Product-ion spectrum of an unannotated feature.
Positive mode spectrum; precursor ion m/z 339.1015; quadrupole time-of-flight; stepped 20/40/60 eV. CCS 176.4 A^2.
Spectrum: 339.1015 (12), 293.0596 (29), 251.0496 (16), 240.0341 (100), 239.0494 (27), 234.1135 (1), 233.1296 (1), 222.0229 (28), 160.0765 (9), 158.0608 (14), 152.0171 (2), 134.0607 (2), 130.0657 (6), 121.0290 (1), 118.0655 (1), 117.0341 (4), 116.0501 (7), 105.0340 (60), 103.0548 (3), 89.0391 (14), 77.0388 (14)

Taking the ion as [M+H]+, the neutral mass is 339.1015 - 1.0073 = 338.0942 Da.
Accurate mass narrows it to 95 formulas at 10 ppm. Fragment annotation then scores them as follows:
C14H16FN4O3P -0.5 ppm, 100%
C13H12F2N6O3 +1.0 ppm, 100%
C15H18N2O5S +1.7 ppm, 100%
C10H13F3N6O4 -2.4 ppm, 100%
Coverage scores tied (C15H18N2O5S, C13H12F2N6O3); formula set to C15H18N2O5S (+1.7 ppm, RDBE 8).
Major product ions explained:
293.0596 C13H13N2O4S+, loss of ethanol (C2H6O)
251.0496 C11H11N2O3S+, loss of C4H8O2
239.0494 C10H11N2O3S+, loss of C5H8O2
222.0229 C10H8NO3S+, loss of C5H11NO2
160.0765 C10H10NO+, loss of C5H9NO4S
158.0608 C10H8NO+, loss of C5H11NO4S
130.0657 C9H8N+, loss of C6H11NO5S
116.0501 C8H6N+, loss of C7H13NO5S
77.0388 C6H5+, loss of C9H14N2O5S; phenyl
Bond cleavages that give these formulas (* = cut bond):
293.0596 *C(=O)CCNS(=O)(=O)c1nc(C)oc1-c1ccccc1
251.0496 *CNS(=O)(=O)c1nc(C)oc1-c1ccccc1
239.0494 *NS(=O)(=O)c1nc(C)oc1-c1ccccc1
222.0229 *S(=O)(=O)c1nc(C)oc1-c1ccccc1
Identified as ethyl 3-(2-methyl-5-phenyl-1,3-oxazole-4-sulfonamido)propanoate (C15H18N2O5S); SMILES: CCOC(=O)CCNS(=O)(=O)c1nc(C)oc1-c1ccccc1
